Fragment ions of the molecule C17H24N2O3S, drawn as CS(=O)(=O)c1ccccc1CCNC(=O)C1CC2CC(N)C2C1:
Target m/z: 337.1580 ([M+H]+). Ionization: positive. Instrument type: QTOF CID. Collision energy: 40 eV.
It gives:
200.074	149
185.046	68
183.048	1000
121.066	53
104.063	130
93.070	371
91.055	188
77.039	136
CCS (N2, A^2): 175.3
